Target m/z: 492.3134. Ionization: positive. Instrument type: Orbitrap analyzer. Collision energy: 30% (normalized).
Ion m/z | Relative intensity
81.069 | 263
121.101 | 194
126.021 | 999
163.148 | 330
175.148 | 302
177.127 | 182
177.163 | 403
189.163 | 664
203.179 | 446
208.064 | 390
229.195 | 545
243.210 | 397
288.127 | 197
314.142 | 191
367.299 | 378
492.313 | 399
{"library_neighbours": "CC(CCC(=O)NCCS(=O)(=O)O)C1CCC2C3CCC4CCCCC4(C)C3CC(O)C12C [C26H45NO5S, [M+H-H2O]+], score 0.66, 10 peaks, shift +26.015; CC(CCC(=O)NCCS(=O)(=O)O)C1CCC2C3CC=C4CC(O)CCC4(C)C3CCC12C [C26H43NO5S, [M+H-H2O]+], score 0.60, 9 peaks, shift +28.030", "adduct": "[M+H-2H2O]+", "neutral_mass": "527.3281", "candidate_formulas": "C23H50ClN5O4S (+0.1 ppm), C20H45N7O9 (-1.2 ppm), C28H49NO6S (-1.5 ppm), C20H47FN9O2PS (-4.3 ppm); 56 CHNOPSFCl formulas within 5 ppm", "formula": "C28H49NO6S", "fragments": "229.195 C17H25+; 189.163 C14H21+; 126.021 C2H8NO3S+", "rdbe": "5", "groups": "amide; alcohol; sulfonic acid; steroid-type tetracycle", "name": "Tauro-Obeticholic acid", "smiles": "CCC1C(O)C2C3CCC(C(C)CCC(=O)NCCS(=O)(=O)O)C3(C)CCC2C2(C)CCC(O)CC12"}
